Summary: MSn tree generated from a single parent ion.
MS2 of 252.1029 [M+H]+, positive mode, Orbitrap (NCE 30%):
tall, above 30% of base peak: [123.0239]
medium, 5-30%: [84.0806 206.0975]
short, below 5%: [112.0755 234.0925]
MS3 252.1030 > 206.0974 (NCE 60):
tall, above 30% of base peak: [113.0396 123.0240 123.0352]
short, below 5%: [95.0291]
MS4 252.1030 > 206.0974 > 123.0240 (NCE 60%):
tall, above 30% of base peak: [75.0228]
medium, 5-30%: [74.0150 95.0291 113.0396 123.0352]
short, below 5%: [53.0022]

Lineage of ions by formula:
C13H15FNO3+ -(CH2O2)-> C12H13FNO+ -(C5H9N)-> C7H4FO+
{"formula": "C13H14FNO3", "name": "1-(4-fluorobenzoyl)piperidine-3-carboxylic Acid", "smiles": "O=C(O)C1CCCN(C(=O)c2ccc(F)cc2)C1"}
